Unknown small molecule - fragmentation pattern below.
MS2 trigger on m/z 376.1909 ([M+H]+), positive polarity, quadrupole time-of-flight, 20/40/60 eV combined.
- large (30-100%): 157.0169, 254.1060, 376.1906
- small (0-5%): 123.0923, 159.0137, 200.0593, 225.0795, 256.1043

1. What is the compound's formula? C19H26ClN5O
2. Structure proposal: Cc1c(Cl)c(C(=O)N2CCCC(N(C)Cc3ccccn3)CC2)nn1C
